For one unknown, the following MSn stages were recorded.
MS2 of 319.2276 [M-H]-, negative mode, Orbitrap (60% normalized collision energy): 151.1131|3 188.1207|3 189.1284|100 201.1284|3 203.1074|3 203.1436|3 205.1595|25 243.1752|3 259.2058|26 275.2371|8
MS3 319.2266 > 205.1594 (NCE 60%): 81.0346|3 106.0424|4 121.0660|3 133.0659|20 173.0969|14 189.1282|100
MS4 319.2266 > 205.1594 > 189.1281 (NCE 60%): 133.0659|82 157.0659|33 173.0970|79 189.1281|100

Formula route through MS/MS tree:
C20H31O3- -(C6H10O2)-> C14H21O- -(CH4)-> C13H17O-
formula	C20H32O3
class	Prenol lipids / Diterpenoids
smiles	CC1=CC(=O)C2C(C)(C)CCCC2(C)C1CCC(C)CC(=O)O
name	6-Oxocativic acid
